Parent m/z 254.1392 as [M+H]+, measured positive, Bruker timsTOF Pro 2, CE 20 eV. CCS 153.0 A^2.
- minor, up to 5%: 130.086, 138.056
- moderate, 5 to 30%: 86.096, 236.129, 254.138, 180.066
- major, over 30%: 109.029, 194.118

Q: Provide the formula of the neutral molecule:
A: C13H19NO4
Q: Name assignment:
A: 3-[1-(3-methylfuran-2-yl)-N-(2-methylpropyl)formamido]propanoic acid
Q: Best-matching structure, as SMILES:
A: c1(C(=O)N(CCC(=O)O)CC(C)C)occc1C
